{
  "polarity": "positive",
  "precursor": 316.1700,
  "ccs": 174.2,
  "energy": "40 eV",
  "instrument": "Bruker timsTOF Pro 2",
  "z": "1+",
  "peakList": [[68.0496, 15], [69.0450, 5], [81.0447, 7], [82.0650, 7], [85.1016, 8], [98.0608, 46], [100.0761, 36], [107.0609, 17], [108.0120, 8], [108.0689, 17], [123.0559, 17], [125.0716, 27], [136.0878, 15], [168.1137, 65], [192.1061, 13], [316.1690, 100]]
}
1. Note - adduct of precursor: [M+H]+
2. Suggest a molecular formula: C14H25N3O3S
3. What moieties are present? sulfonamide, morpholine, pyrazole
4. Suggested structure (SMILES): CC(C)(C)CCS(=O)(=O)N1CCOC(Cn2cccn2)C1
